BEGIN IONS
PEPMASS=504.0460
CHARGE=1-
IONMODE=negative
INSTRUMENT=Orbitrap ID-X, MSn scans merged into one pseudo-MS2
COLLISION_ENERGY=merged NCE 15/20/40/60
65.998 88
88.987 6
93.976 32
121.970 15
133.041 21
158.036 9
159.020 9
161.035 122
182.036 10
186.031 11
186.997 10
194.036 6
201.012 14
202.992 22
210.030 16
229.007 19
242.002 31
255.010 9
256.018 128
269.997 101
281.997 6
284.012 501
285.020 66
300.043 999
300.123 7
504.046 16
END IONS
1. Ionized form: [M+Cl]-
2. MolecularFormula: C22H19N3O5S2
3. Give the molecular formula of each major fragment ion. 161.035 C8H5N2O2-; 93.976 C4NS-
4. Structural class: Organoheterocyclic compounds > Benzimidazoles
5. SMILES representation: COc1cc2ncn(-c3cc(OCc4ccccc4S(C)(=O)=O)c(C#N)s3)c2cc1OC
